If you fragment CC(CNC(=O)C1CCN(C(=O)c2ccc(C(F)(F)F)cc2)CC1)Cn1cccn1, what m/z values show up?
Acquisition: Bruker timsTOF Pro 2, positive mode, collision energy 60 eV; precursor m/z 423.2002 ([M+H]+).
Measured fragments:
m/z,intensidad
283.106,39
256.095,55
202.048,23
173.022,999
145.026,205
123.092,105
81.046,25
Collision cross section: 192.3
